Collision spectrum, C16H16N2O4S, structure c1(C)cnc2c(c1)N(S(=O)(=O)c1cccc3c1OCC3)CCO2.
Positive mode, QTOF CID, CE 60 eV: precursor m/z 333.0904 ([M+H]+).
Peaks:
(78.035,4)|(80.051,76)|(92.050,6)|(93.058,9)|(94.066,76)|(95.073,23)|(107.061,4)|(108.045,48)|(109.053,100)|(121.076,10)|(122.061,35)|(123.069,74)|(135.056,12)|(149.072,78)
